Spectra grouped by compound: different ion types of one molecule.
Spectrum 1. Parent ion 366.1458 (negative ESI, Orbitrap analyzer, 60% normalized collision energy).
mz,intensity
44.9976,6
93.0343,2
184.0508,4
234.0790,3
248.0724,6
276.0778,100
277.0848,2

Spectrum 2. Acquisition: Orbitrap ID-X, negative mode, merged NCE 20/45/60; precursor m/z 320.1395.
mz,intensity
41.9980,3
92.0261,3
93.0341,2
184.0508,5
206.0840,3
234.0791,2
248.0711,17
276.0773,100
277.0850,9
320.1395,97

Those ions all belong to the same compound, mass 321.1476 from 366.1458 as [M+HCOO]-; 321.1468 from 320.1395 as [M-H]-.
{"formula": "C19H19N3O2", "fragments": "from the [M+HCOO]- precursor, 276.0778 C16H10N3O2-, 184.0508 C10H6N3O-", "smiles": "CC(C)Oc1ccc(C(=O)Nc2cccc(-c3ccn[nH]3)c2)cc1"}
